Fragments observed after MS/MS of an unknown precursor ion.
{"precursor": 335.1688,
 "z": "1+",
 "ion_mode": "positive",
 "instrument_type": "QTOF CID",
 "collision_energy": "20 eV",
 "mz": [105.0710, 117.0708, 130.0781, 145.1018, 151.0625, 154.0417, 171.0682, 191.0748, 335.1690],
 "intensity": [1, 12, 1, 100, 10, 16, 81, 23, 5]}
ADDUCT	[M+H]+
FORMULA	C17H20F2N4O
GROUPS	urea, benzene ring, pyrazole
SMILES	Cc1cccc(C2(NC(=O)Nc3cnn(C)c3C(F)F)CCC2)c1
NAME	1-[5-(difluoromethyl)-1-methyl-1H-pyrazol-4-yl]-3-[1-(3-methylphenyl)cyclobutyl]urea
